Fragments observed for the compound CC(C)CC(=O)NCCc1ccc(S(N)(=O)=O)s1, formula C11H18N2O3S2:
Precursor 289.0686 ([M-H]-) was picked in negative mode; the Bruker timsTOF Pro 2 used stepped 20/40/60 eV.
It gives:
• 77.9648 (37) (NO2S-)
• 79.9800 (27) (H2NO2S-)
• 94.9962 (12) (C5H3S-)
• 175.9838 (89) (C5H6NO2S2-)
• 208.0793 (19) (C11H14NOS-)
• 289.0681 (100) (C11H17N2O3S2-)
